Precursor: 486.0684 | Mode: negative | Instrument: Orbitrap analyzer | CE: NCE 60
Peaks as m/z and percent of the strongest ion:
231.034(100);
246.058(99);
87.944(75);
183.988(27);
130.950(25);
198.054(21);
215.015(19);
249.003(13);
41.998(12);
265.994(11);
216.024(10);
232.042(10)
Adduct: [M-H]-
Formula: C23H21NO7S2
Smiles: COc1cc(C2c3sc(=O)[nH]c3SCC2(CC(=O)O)C(=O)O)ccc1OCc1ccccc1
